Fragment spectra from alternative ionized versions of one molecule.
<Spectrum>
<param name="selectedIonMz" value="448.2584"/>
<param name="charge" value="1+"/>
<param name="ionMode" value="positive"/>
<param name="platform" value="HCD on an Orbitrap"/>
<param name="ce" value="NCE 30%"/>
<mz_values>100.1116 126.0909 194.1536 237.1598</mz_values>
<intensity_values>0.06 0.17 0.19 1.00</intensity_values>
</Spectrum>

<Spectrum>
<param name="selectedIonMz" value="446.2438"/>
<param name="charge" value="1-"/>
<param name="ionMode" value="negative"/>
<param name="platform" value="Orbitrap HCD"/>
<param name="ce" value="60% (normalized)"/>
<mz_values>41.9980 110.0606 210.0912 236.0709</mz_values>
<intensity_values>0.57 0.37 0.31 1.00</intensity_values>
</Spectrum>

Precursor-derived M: 447.2511 from 448.2584 as [M+H]+; 447.2511 from 446.2438 as [M-H]-.
Elemental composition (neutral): C27H33N3O3. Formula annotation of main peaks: from the [M-H]- precursor, 236.0709 C15H10NO2-, 210.0912 C14H12NO-, 110.0606 C6H8NO-, 41.9980 CNO-. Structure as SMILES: CC1CCN(C(=O)C2CCN(C(=O)Nc3cccc(-c4ccc5c(c4)CCO5)c3)CC2)CC1.
